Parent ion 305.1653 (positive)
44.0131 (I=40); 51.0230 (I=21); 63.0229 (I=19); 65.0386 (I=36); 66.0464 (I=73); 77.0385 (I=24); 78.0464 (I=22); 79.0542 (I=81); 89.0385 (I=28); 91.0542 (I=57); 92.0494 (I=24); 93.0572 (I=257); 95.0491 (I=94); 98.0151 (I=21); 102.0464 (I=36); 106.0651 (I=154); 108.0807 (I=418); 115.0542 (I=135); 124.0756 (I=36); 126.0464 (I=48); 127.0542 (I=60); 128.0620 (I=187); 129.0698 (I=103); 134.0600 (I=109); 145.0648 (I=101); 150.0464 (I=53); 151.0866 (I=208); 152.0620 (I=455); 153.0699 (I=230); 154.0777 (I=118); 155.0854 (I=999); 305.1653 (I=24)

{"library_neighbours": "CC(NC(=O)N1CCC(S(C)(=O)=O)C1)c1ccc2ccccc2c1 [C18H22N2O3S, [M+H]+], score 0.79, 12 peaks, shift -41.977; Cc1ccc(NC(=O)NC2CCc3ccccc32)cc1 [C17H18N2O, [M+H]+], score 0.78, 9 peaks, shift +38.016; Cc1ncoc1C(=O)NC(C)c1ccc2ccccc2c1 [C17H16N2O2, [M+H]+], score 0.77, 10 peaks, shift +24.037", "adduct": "[M+H]+", "formula": "C20H20N2O", "fragments": "155.0854 C12H11+, 152.0620 C12H8+, 108.0807 C7H10N+", "class": "Benzenoids > Naphthalenes", "smiles": "Cc1ccc(N)cc1C(=O)NC(C)c1cccc2ccccc12", "instrument": "Orbitrap ID-X, MSn scans merged into one pseudo-MS2", "collision_energy": "merged NCE 15/20/40/60"}
